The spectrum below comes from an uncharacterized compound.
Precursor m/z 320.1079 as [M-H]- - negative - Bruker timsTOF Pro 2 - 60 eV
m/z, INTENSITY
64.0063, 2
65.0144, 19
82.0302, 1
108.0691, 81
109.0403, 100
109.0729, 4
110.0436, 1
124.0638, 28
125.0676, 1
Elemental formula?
C15H19N3O3S
Translate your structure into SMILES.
CC1CN(S(=O)(=O)c2c[nH]c(C(C)C)n2)c2ccccc2O1
